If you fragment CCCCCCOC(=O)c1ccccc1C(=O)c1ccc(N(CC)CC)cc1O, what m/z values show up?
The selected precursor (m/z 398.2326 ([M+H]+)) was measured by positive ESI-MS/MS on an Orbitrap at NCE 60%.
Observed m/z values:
M/Z  Abund  ion
121.028  0.074  C7H5O2+
149.023  1.000  C8H5O3+
240.103  0.038  C15H14NO2+
252.066  0.021  C15H10NO3+
266.082  0.024  C16H12NO3+
